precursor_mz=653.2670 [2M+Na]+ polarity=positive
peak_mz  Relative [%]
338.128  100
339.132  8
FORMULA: C17H18FN3O2
INSTRUMENT: Bruker timsTOF Pro 2
COLLISION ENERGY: 20/40/60 eV combined
CCS: 243.7
